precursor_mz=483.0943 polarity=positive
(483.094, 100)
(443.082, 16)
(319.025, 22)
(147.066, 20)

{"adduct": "[M+H]+", "neutral_mass": "482.0870", "formula": "C23H14ClF3N6O", "fragments": "443.082 C23H13ClFN6O+, 319.025 C16H7ClF3N2+, 147.066 C7H7N4+", "groups": "benzene ring; pyridine; pyrimidine; trifluoromethyl; aryl chloride", "smiles": "[O-][n+]1cccc(-c2nc3c(Cl)cccc3cc2C(Nc2ncnc3cccnc23)C(F)(F)F)c1", "name": "Seletalisib", "instrument": "Orbitrap ID-X", "collision_energy": "20% (normalized)"}
